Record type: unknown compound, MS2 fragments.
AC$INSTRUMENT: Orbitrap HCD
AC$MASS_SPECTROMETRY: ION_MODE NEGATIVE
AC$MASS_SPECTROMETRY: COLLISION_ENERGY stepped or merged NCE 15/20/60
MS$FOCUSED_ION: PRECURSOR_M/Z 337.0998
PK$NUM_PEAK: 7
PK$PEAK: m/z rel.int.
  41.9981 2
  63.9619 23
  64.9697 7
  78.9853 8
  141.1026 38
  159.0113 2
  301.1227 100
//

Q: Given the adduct [M+Cl]-, what is the neutral mass? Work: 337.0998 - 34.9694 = 302.1304 Da.
Mass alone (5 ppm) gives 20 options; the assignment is C13H22N2O4S, error +1.2 ppm, RDBE 4.
The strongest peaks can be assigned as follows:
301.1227 C13H21N2O4S-, loss of hydrogen chloride (ClH)
78.9853 CH3O2S-, loss of C12H19ClN2O2
64.9697 HO2S-, loss of C13H21ClN2O2
63.9619 O2S-, loss of C13H22ClN2O2
ID: O=C(CC1CCS(=O)(=O)C1)NNC(=O)C1CCCCC1  FORMULA: C13H22N2O4S
